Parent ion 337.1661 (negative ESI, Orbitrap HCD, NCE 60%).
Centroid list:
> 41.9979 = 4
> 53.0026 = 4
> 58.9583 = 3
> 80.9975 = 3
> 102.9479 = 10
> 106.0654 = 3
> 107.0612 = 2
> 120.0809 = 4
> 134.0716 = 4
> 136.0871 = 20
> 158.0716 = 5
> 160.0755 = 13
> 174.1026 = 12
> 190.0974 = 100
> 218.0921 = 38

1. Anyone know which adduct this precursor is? [M-H]-
2. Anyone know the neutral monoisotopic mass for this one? 338.1743
3. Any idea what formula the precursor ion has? C19H21N4O2-
4. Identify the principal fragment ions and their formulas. 218.0921 C11H12N3O2-; 190.0974 C10H12N3O-; 174.1026 C10H12N3-; 158.0716 C9H8N3-; 136.0871 C7H10N3-
5. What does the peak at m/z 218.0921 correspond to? C11H12N3O2-
6. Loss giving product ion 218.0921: C8H9N
7. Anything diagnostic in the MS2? 41.9979 = cyanate
8. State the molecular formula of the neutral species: C19H22N4O2
9. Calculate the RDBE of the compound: 11
10. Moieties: amide; lactam; benzene ring; pyrazole
11. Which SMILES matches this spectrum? Cc1ccc(N2CC(C(=O)Nc3c4c(nn3C)CCC4)CC2=O)cc1
